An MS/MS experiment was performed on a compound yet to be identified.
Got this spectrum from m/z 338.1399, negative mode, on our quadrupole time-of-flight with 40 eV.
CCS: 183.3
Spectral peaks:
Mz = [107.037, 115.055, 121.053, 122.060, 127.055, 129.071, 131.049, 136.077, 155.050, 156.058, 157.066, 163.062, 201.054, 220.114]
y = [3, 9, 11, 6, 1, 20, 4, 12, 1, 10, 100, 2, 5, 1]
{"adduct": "[M-H]-", "formula": "C20H21NO4", "name": "2-{[(2-methoxyphenyl)(methyl)carbamoyl]methyl}-2,3-dihydro-1H-indene-2-carboxylic acid", "smiles": "COc1ccccc1N(C)C(=O)CC1(C(=O)O)Cc2ccccc2C1"}
